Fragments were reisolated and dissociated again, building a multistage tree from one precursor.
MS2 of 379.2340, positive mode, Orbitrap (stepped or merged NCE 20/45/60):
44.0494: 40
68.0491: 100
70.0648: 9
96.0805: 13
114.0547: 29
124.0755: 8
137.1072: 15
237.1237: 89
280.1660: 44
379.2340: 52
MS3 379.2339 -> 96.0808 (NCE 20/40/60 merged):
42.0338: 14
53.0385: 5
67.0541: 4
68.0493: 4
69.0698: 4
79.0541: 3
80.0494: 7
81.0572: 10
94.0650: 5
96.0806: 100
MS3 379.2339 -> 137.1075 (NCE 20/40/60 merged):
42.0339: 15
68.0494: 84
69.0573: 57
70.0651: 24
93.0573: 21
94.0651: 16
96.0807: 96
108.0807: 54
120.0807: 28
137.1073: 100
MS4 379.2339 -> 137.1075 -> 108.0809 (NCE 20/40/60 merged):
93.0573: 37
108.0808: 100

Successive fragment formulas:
C19H31N4O4+ -(C13H21N3O4)-> C6H10N+
C19H31N4O4+ -(C11H18N2O4)-> C8H13N2+ -(CH3N)-> C7H10N+
ADDUCT: [M+H]+
FORMULA: C19H30N4O4
SMILES: CCC(=O)N1CC2OC(=O)N(C3CCN(CC(=O)N(C)C4CC4)CC3)C2C1
